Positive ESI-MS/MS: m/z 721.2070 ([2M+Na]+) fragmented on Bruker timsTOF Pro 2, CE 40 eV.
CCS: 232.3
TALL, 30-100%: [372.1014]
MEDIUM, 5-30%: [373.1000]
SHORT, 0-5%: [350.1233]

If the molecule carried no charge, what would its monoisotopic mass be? 349.1096. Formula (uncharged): C16H19N3O4S.
